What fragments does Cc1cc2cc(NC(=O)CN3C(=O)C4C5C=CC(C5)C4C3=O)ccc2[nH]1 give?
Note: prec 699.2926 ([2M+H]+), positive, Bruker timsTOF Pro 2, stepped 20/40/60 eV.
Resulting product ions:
m/z,Abund,annotation
146.085,5.0,C9H10N2+
147.092,13.1,C9H11N2+
176.072,8.7,C10H10NO2+
204.067,3.5,C11H10NO3+
266.093,9.5,C15H12N3O2+
284.103,69.5,C15H14N3O3+
350.151,100.0,C20H20N3O3+
